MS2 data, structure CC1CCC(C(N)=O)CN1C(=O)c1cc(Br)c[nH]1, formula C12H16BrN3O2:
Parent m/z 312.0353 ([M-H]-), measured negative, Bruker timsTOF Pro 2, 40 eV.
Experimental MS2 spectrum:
Major, 30-100% at m/z 143.945 [C4H3BrN-]	186.951 [C5H4BrN2O-].
Moderate, 5-30% at m/z 78.919 [Br-]	98.061 [C5H8NO-]	168.940 [C5H2BrN2-]	212.967 [C7H6BrN2O-]	312.034 [C12H15BrN3O2-].
Minor, 0-5% at m/z 124.077 [C7H10NO-]	226.983 [C8H8BrN2O-].
